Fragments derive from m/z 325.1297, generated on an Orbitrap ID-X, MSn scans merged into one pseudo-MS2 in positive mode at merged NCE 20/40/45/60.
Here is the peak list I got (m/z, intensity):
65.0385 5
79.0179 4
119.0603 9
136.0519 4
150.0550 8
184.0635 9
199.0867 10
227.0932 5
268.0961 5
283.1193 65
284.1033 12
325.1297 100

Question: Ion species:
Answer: [M+H]+
Question: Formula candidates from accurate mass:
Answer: C17H16N4O3 (+0.6 ppm), C12H19F3N4OS (-2.3 ppm), C13H20F3N2O2P (+3.0 ppm); 25 CHNOPSFCl formulas within 5 ppm
Question: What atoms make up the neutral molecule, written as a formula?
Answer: C17H16N4O3
Question: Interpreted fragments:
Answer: 283.1193 C15H15N4O2+; 227.0932 C12H11N4O+; 65.0385 C5H5+
Question: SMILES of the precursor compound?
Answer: CC(=O)Nc1cc2nn(-c3ccc4c(c3)OCCO4)nc2cc1C
